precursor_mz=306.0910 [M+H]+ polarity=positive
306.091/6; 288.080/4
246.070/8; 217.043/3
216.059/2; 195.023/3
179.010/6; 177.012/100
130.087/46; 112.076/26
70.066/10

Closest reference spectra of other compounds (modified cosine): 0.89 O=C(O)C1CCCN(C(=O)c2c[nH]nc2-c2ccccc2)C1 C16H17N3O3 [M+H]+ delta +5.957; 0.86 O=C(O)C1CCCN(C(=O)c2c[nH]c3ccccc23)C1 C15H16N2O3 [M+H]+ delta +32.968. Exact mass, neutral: 305.0834. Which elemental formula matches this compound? C14H15N3O3S. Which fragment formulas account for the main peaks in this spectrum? 246.070 C12H12N3OS+, 177.012 C8H5N2OS+, 130.087 C6H12NO2+, 112.076 C6H10NO+, 70.066 C4H8N+. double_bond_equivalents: 9. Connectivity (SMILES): O=C(O)CCN(C(=O)c1cc(-c2cccs2)[nH]n1)C1CC1. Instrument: Bruker timsTOF Pro 2. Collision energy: 20 eV. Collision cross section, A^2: 169.3.
